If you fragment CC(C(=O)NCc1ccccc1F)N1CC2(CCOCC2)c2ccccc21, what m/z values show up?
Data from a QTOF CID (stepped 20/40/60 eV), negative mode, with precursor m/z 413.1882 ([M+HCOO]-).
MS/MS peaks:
131.0376   3 = C8H5NO-,
158.0973   6 = C11H12N-,
170.0967   4 = C12H12N-,
188.1078   41 = C12H14NO-,
241.1346   7 = C15H17N2O-,
367.1841   100 = C22H24FN2O2-
CCS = 198.6
